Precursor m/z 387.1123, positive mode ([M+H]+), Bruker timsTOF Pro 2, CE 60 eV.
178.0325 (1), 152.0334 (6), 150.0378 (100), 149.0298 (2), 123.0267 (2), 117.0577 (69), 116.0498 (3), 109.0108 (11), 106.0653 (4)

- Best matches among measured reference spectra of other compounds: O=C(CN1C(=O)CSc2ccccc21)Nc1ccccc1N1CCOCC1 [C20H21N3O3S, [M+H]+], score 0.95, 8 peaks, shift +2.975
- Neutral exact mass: 386.1049
- Possible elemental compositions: C18H18N4O4S (+0.4 ppm), C14H22F3N2O3PS (+2.4 ppm), C8H19ClF4N8OS (+6.0 ppm); 161 CHNOPSFCl formulas within 10 ppm
- What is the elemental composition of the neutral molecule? C18H18N4O4S
- Write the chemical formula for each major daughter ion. 150.0378 C8H8NS+, 117.0577 C8H7N+, 109.0108 C6H5S+
- Resolved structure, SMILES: O=C(CN1C(=O)CSc2ccccc21)NCCNc1ccccc1[N+](=O)[O-]
